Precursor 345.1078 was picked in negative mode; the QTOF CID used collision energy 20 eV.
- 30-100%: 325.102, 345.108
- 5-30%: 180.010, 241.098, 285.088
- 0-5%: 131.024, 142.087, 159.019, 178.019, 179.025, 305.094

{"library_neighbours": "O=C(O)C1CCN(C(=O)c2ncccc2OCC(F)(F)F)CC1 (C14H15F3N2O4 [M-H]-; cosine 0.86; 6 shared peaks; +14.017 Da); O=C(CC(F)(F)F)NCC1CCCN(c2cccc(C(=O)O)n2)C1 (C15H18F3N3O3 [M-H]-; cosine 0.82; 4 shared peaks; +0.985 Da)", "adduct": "[M-H]-", "neutral_mass": "346.1140", "formula": "C15H17F3N2O4", "precursor_ion": "C15H16F3N2O4-", "fragments": "325.102 C15H15F2N2O4-, 305.094 C15H14FN2O4-, 285.088 C15H13N2O4-, 241.098 C14H13N2O2-", "neutral_losses": "FH (hydrogen fluoride) to 325.102", "smiles": "O=C(NC1CCC(C(=O)O)CC1)c1ncccc1OCC(F)(F)F"}
